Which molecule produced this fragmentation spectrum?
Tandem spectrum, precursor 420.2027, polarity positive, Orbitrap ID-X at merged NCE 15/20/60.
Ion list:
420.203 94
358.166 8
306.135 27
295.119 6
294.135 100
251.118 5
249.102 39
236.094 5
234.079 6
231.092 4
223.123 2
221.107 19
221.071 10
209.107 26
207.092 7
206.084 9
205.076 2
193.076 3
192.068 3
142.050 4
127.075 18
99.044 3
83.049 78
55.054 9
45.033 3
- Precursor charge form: [M+H]+
- Molecular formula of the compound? C23H25N5O3
- Which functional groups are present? amide; benzene ring; pyridine; piperidine
- SMILES: CCc1ccc(-n2nnc(C(=O)N3CCC4(CC3)OCCO4)c2-c2cccnc2)cc1
